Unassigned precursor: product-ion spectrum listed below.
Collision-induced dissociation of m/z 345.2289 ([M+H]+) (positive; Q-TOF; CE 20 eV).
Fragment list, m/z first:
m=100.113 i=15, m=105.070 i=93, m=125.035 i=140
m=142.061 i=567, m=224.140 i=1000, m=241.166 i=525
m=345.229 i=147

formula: C19H28N4O2
smiles: CCC(CC)(CNC(=O)c1cc(O)n(C)n1)NC(C)c1ccccc1
